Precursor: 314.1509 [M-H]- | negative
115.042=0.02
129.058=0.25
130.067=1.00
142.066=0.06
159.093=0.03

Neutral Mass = 315.1583
Candidate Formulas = C17H21N3O3 (-0.4 ppm), C9H25N5O5S (+1.7 ppm), C11H27Cl2N5O (-3.5 ppm); 34 CHNOPSFCl formulas within 10 ppm
Formula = C17H21N3O3
Smiles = CC(=O)N1CC(O)CC1C(=O)NCCc1cc2ccccc2[nH]1
Instrument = Bruker timsTOF Pro 2
Collision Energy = 60 eV
Ccs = 170.7
